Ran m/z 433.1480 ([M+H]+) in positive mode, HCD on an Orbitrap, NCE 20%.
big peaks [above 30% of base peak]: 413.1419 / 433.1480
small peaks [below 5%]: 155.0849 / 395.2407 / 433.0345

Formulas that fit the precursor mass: C18H24Cl2F2N6 (-0.1 ppm), C21H19F3N4O3 (-0.5 ppm), C14H26ClFN4O8 (-3.7 ppm); 111 CHNOPSFCl formulas within 5 ppm. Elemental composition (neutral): C21H19F3N4O3. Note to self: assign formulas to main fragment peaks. 413.1419 C21H19F2N4O3+. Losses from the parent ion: FH (hydrogen fluoride) to 413.1419. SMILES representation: O=C(Cn1c(=O)oc2ccccc21)N1CC2CN(c3ccc(C(F)(F)F)cn3)CC2C1.
